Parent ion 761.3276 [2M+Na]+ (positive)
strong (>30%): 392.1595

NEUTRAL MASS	369.1689
FORMULA	C20H23N3O4
INSTRUMENT	Bruker timsTOF Pro 2
COLLISION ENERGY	60 eV
CCS	266.8
